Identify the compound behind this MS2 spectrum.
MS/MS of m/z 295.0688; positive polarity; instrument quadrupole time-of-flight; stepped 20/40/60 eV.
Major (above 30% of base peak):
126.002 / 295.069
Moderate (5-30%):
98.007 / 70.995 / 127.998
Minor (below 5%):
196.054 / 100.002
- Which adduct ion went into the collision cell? [M+H]+
- Assigned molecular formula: C12H14N4OS2
- Top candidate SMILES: Cc1ncsc1C(=O)N1CCN(c2nccs2)CC1
